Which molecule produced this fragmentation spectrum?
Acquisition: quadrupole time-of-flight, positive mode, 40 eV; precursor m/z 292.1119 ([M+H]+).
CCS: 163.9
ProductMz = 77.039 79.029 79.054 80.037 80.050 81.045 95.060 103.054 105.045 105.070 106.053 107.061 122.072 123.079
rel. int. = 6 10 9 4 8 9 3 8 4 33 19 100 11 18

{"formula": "C14H17N3O2S", "smiles": "CCc1ccccc1S(=O)(=O)NC(C)c1cnccn1"}
